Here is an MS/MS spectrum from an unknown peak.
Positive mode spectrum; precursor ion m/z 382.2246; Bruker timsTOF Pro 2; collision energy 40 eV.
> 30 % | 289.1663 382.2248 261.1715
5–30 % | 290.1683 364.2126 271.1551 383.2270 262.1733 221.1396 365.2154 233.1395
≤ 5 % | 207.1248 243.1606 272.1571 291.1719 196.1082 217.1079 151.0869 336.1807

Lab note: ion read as [M+H]+, so M = 382.2246 - 1.0073 = 381.2173 Da.
Even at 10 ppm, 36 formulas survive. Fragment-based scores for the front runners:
C12H29FN9O2P +1.9 ppm, 87%
C19H32N3O3P -2.1 ppm, 92%
C21H27N5O2 +2.2 ppm, 92%
C16H33FN3O4P -5.1 ppm, 91%
C21H32FNO2S +9.3 ppm, 92%
Result: C21H27N5O2 (+2.2 ppm, RDBE 11). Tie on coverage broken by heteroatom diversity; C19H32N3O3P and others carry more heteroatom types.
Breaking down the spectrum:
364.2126 C21H26N5O+, loss of water (H2O)
289.1663 C15H21N4O2+, loss of C6H7N
271.1551 C15H19N4O+, loss of C6H9NO
261.1715 C14H21N4O+, loss of C7H7NO
233.1395 C12H17N4O+, loss of C9H11NO
221.1396 C11H17N4O+, loss of C10H11NO
207.1248 C10H15N4O+, loss of C11H13NO
Structure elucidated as O=C(Nc1ccccc1)C1CCCN(c2cc(N3CCCC3CO)ncn2)C1; its formula is C21H27N5O2.
